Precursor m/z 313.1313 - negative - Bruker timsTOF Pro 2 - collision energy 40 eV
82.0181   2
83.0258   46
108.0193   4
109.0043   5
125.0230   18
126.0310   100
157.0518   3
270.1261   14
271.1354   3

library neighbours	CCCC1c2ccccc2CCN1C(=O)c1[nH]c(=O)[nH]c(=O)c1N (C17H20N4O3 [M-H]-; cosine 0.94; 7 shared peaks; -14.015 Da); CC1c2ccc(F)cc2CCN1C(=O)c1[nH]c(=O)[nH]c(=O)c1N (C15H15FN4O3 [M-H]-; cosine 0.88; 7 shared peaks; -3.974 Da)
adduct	[M-H]-
formula	C16H18N4O3
neutral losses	CHNO (isocyanic acid) to 270.1261
rdbe	10
groups	amide, benzene ring, pyrimidine
smiles	CCC1c2ccccc2CCN1C(=O)c1[nH]c(=O)[nH]c(=O)c1N
